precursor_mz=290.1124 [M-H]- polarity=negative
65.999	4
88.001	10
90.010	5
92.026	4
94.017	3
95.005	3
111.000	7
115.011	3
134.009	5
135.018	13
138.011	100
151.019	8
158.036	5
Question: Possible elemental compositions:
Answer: C12H16F3N3O2 (+0.7 ppm), C9H17F4N3O3 (-3.2 ppm), C12H19F2N3OS (-6.9 ppm), C8H12F3N9 (+10.0 ppm); 24 CHNOPSFCl formulas within 10 ppm
Question: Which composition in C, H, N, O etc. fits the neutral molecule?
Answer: C12H16F3N3O2
Question: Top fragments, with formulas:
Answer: 138.011 C5HFN3O-, 135.018 C4H2F3N2-, 90.010 C4N3-
Question: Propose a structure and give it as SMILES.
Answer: O=C(NCC1CCCCC1O)c1nc[nH]c1C(F)(F)F
Question: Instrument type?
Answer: Bruker timsTOF Pro 2
Question: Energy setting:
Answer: 60 eV
Question: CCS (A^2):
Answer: 162.5
